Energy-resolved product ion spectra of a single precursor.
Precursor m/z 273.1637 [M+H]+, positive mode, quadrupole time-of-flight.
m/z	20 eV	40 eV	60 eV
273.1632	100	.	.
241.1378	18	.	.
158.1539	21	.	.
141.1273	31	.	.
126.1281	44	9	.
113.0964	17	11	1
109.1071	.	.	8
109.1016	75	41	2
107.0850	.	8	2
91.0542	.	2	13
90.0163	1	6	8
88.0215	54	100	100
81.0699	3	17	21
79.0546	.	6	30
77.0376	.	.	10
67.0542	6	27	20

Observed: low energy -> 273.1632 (C13H25N2O2S+) base peak; high energy -> 88.0215 (C3H6NS+) base peak.
Fragments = 241.1378 C12H21N2OS+, 158.1539 C9H20NO+, 141.1273 C9H17O+, 126.1281 C8H16N+, 113.0964 C7H13O+, 109.1016 C8H13+, 91.0542 C7H7+, 88.0215 C3H6NS+
Formula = C13H24N2O2S
Smiles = CCC1(CC)C(NC(=O)C2CSCN2)CC1OC
